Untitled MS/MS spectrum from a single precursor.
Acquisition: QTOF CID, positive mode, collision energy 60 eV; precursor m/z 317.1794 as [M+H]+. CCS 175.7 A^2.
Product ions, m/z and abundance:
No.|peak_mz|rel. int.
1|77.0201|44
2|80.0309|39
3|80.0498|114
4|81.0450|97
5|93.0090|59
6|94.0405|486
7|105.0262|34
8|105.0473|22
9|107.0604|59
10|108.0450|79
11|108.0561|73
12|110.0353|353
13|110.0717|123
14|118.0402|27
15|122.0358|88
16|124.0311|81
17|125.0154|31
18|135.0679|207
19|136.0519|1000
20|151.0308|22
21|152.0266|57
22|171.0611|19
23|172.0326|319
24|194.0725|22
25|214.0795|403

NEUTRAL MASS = 316.1711
FORMULA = C14H22F2N4O2
RDBE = 5
SMILES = CC1CC(C(F)F)n2ncc(C(=O)NC(CO)C(C)C)c2N1
